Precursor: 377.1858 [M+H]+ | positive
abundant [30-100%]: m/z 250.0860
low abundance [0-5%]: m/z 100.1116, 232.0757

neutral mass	376.1787
candidate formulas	C15H25F5N2O3 (0.0 ppm), C23H24N2O3 (-0.4 ppm), C16H29FN4OS2 (+4.9 ppm); 36 CHNOPSFCl formulas within 5 ppm
formula	C23H24N2O3
precursor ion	C23H25N2O3+
fragments	250.0860 C16H12NO2+, 232.0757 C16H10NO+, 100.1116 C6H14N+
smiles	O=C(NC1CCCCC1)C(Cc1ccccc1)N1C(=O)c2ccccc2C1=O
instrument	Orbitrap ID-X
collision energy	NCE 30
